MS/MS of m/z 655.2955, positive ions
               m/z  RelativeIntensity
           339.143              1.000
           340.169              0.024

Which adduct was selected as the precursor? [2M+Na]+. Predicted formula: C16H20N4O3. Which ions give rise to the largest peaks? 339.143 C16H20N4NaO3+. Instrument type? Bruker timsTOF Pro 2. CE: 20/40/60 eV combined. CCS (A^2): 247.4.
